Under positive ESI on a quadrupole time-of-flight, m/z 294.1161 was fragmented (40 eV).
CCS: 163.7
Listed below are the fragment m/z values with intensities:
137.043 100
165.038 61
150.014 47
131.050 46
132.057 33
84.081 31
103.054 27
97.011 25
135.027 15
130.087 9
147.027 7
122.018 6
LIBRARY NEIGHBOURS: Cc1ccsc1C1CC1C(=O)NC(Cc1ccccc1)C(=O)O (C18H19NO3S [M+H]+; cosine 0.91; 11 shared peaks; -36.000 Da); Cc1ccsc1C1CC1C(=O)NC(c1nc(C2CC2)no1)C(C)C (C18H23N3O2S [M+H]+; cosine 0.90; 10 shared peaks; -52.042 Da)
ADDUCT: [M+H]+
CANDIDATE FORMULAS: C15H19NO3S (+0.9 ppm), C10H20ClN5OS (+3.8 ppm), C8H16FN7O2S (+6.1 ppm), C13H16FN5S (-7.6 ppm), C14H22Cl2FN (-8.6 ppm); 26 CHNOPSFCl formulas within 10 ppm
FORMULA: C15H19NO3S
PRECURSOR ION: C15H20NO3S+
DIAGNOSTIC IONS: 84.081 = tetrahydropyridinium (piperidine type)
SMILES: O=C(O)C1CCCCN1C(=O)C1CC1c1sccc1C
